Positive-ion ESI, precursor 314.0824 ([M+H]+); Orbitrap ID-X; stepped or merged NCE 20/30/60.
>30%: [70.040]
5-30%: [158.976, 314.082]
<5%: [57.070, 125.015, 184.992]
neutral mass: 313.0749
candidate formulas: C14H17Cl2N3O (+0.8 ppm), C9H16FN3O6S (+2.4 ppm), C20H11NO3 (+3.9 ppm), C12H22Cl2NO2P (-4.5 ppm), C9H19N3O5S2 (-4.8 ppm); 31 CHNOPSFCl formulas within 5 ppm
formula: C14H17Cl2N3O
fragments: 158.976 C7H5Cl2+, 125.015 C7H6Cl+, 70.040 C2H4N3+
diagnostic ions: 125.015 = chlorobenzyl; 57.070 = butyl cation
smiles: c1cc(C(O)(CCCC)Cn2cncn2)c(Cl)cc1Cl
name: Hexaconazole
